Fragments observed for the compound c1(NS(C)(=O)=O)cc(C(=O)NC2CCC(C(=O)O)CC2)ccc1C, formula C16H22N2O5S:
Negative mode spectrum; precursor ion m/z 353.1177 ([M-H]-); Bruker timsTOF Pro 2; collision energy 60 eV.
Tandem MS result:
WEAK: 140.070; 148.078; 159.056; 161.075; 230.133; 231.149 | MEDIUM: 76.971; 104.051; 106.066; 124.077; 148.064; 149.071; 173.071; 175.087 | STRONG: 63.963; 78.987; 105.058; 229.135
